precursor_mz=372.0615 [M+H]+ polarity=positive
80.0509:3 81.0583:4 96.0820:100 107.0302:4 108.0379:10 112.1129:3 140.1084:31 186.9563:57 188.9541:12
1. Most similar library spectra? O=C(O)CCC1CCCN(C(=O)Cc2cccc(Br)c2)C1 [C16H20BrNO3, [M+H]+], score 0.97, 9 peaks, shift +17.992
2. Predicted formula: C16H19BrFNO3
3. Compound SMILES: O=C(O)CCC1CCCN(C(=O)Cc2ccc(F)c(Br)c2)C1
4. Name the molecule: 3-{1-[2-(3-bromo-4-fluorophenyl)acetyl]piperidin-3-yl}propanoic acid
5. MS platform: Bruker timsTOF Pro 2
6. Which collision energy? 60 eV
7. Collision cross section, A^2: 173.4
